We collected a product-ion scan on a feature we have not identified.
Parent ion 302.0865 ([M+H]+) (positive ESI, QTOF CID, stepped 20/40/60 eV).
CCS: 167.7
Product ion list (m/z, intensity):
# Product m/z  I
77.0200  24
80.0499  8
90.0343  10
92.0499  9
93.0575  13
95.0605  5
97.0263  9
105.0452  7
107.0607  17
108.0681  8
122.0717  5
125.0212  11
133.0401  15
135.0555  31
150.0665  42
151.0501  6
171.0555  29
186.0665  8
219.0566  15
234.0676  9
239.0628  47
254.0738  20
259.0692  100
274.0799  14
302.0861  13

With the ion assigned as [M+H]+, the free molecule has mass 302.0865 - 1.0073 = 301.0792.
A 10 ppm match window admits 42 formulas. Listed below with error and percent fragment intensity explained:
C12H14F2N3O2P +0.2 ppm, 100%
C11H10F3N5O2 +1.9 ppm, 100%
C6H11ClF3N9 +4.7 ppm, 96%
C11H13F2N5OS -5.5 ppm, 100%
C14H9F2N5O +5.7 ppm, 100%
Both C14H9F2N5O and C11H10F3N5O2 rationalize the MS/MS pattern to the same extent, and the correct formula is C11H10F3N5O2 (+1.9 ppm, RDBE 8).
Fragment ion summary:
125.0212 C4H4F3O+, loss of C7H7N5O
97.0263 C3H4F3+, loss of C8H7N5O2
92.0499 C6H6N+, loss of C5H5F3N4O2
90.0343 C6H4N+, loss of C5H7F3N4O2
77.0200 C3H3F2+, loss of C8H8FN5O2
Substructures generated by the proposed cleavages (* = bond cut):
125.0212 *C(=O)CCC(F)(F)F
97.0263 *CCC(F)(F)F
92.0499 *Nc1ccc(*)cc1
90.0343 *Nc1ccc(*)cc1
Spectrum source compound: O=C(CCC(F)(F)F)Nc1ccc(-n2nn[nH]c2=O)cc1, C11H10F3N5O2.
